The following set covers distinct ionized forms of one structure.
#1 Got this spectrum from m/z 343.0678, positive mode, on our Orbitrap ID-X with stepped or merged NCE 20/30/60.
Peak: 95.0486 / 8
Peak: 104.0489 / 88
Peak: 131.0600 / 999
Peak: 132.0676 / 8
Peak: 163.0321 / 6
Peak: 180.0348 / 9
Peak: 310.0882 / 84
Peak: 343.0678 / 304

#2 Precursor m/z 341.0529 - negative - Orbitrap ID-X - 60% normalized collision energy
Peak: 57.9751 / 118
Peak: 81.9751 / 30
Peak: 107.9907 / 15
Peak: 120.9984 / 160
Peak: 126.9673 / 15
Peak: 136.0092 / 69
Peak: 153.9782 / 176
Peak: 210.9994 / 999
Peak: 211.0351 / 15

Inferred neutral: 342.0605 from 343.0678 as [M+H]+, 342.0602 from 341.0529 as [M-H]-
- Suggest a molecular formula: C16H14N4OS2
- Major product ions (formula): from the [M+H]+ precursor, 131.0600 C8H7N2+
- Enter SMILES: Cc1cc2c(=O)n(C)c(SCc3nc4ccccc4[nH]3)nc2s1
